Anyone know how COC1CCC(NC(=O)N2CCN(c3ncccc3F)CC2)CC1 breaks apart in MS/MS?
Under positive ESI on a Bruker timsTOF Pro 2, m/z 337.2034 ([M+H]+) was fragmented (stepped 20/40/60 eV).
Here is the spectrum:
M/Z	I	label
182.1096	100	C9H13FN3+
139.0675	100	C7H8FN2+
112.0565	6
81.0701	6	C6H9+
113.0524	6	C5H6FN2+
96.0251	6	C5H3FN+
208.0887	4	C10H11FN3O+
119.0612	4
165.0832	4	C9H10FN2+
166.0787	3	C8H9FN3+
137.0515	3	C7H6FN2+
